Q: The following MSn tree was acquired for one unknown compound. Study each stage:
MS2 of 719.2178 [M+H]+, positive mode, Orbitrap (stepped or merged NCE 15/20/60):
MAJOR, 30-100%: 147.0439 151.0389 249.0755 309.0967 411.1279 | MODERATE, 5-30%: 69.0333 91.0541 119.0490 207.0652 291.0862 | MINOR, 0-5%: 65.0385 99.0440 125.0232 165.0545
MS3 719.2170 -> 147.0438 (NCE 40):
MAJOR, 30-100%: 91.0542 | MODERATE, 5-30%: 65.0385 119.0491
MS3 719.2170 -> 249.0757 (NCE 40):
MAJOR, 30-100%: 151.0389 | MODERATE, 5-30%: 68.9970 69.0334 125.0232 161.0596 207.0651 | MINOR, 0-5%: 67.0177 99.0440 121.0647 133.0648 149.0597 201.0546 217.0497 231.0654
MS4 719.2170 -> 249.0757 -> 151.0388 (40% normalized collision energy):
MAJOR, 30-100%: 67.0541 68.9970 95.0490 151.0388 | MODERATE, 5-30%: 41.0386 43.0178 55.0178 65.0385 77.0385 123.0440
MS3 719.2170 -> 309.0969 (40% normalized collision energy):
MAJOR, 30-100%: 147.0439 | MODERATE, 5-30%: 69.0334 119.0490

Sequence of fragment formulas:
C34H39O17+ -(C25H32O15)-> C9H7O2+
C34H39O17+ -(C21H26O12)-> C13H13O5+ -(C5H6O2)-> C8H7O3+
C34H39O17+ -(C19H22O10)-> C15H17O7+
formula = C34H38O17
class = Organic oxygen compounds / Organooxygen compounds
name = Aloenin B
smiles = COc1cc(-c2c(C)cc(OC3OC(CO)C(O)C(O)C3O)cc2OC2OC(CO)C(O)C(O)C2OC(=O)C=Cc2ccc(O)cc2)oc(=O)c1
main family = Asphodelaceae
